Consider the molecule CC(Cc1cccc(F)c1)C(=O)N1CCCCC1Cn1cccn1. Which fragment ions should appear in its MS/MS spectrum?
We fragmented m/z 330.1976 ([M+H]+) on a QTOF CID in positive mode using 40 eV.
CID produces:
97.0890:165 98.0969:215 109.0452:178 110.0967:84 125.1203:119 152.1075:91 153.1155:447 262.1611:999
